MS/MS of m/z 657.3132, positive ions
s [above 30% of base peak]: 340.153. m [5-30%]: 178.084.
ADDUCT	[2M+Na]+
FORMULA	C18H23NO4
SMILES	c1cc2c(cc1C(=O)N(CCC(=O)O)CC1CCCO1)CCC2
NAME	3-[1-(2,3-dihydro-1H-inden-5-yl)-N-[(oxolan-2-yl)methyl]formamido]propanoic acid
INSTRUMENT	Bruker timsTOF Pro 2
COLLISION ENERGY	40 eV
CCS	255.9
